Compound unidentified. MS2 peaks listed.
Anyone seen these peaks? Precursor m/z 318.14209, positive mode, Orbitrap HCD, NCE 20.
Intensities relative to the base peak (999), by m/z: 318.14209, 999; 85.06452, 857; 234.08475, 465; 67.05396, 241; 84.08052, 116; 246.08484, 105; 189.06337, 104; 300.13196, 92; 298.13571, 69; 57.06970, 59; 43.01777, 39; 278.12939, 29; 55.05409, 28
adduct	[M+H]+
formula	C14H18F3N3O2
smiles	O=C(Cn1nc(C(F)(F)F)cc1C1CC1)NCC1CCCO1
